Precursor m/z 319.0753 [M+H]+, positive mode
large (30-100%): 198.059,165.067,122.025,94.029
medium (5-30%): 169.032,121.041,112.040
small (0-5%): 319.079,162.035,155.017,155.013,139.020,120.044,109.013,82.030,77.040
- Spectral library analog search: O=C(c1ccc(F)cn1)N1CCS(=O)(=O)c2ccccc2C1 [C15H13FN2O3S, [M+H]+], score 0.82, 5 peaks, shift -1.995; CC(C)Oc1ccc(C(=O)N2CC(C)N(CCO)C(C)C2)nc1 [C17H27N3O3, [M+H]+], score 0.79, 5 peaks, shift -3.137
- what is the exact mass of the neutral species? 318.0674
- Molecular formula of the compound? C15H14N2O4S
- Major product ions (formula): 198.059 C9H12NO2S+, 122.025 C6H4NO2+, 94.029 C5H4NO+
- Give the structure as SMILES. O=C(c1ncccc1O)N1CCS(=O)(=O)c2ccccc2C1
- Instrument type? Bruker timsTOF Pro 2
- Which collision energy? 40 eV
- Collision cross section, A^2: 165.3
